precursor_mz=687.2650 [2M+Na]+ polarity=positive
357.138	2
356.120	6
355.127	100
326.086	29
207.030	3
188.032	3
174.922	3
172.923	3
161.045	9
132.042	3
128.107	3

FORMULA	C17H20N2O5
PRECURSOR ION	C34H40N4NaO10+
FRAGMENTS	355.127 C17H20N2NaO5+; 188.032 C8H7NNaO3+; 132.042 C6H7NNaO+
SMILES	CCOc1ccc(OC)cc1NC(=O)C(C)NC(=O)c1ccoc1
INSTRUMENT	Bruker timsTOF Pro 2
COLLISION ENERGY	60 eV
CCS	242.6
